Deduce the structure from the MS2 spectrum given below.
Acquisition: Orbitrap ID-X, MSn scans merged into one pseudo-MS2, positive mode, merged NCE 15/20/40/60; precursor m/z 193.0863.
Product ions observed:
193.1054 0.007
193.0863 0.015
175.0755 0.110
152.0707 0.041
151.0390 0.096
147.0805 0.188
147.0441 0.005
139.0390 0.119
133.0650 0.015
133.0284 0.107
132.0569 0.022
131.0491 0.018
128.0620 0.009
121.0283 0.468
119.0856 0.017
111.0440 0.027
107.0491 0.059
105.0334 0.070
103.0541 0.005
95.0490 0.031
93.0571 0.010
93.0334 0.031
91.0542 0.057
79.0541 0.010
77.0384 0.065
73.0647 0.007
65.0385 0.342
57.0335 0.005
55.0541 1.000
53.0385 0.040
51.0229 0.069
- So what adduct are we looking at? [M+H]+
- Neutral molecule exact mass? 192.0786
- What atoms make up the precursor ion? C11H13O3+
- Can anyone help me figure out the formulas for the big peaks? 147.0805 C10H11O+; 139.0390 C7H7O3+; 121.0283 C7H5O2+; 65.0385 C5H5+; 55.0541 C4H7+
- Give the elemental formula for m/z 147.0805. C10H11O+
- Losses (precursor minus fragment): CH2O2 (formic acid (or H2O + CO)) to 147.0805
- Key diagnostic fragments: 105.0334 = benzoyl, 77.0384 = phenyl
- Candidate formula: C11H12O3
- RDB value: 6
- functional_groups: carboxylic acid; benzene ring
- Any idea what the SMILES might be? c1(C(=O)O)ccccc1OC1CCC1
- Name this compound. 2-cyclobutoxybenzoic acid
